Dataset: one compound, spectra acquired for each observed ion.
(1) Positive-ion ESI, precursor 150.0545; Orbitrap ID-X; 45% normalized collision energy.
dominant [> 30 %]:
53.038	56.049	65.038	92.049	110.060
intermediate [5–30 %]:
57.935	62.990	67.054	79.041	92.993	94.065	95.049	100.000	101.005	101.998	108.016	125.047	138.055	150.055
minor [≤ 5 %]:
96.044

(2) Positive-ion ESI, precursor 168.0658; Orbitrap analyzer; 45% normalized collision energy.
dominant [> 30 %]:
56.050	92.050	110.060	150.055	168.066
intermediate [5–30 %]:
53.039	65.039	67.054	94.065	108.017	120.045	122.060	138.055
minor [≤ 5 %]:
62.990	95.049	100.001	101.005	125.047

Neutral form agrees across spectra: 167.0578 from 150.0545 as [M+H-H2O]+, 167.0585 from 168.0658 as [M+H]+.
1. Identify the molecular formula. C8H9NO3
2. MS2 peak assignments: from the [M+H-H2O]+ precursor, 125.047 C6H7NO2+; 110.060 C6H8NO+; 94.065 C6H8N+; 92.049 C6H6N+; 79.041 C5H5N+
3. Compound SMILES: Cc1ccc(C(=O)O)c(=O)n1C
